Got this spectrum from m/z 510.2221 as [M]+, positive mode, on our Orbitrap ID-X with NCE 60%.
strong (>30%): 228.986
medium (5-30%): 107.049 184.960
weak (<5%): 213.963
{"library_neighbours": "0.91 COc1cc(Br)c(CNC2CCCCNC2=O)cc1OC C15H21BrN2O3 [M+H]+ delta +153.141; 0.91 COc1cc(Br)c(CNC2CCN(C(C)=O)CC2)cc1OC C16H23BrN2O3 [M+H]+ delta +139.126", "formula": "C26H41BrNO4+", "fragments": "228.986 C9H10BrO2+; 184.960 C7H6BrO+; 107.049 C7H7O+", "diagnostic_ions": "107.049 = hydroxybenzyl", "smiles": "COc1cc(Br)c(C[N+]2(CCOCCC3CCC4CC3C4(C)C)CCOCC2)cc1OC", "name": "Pinaverium"}
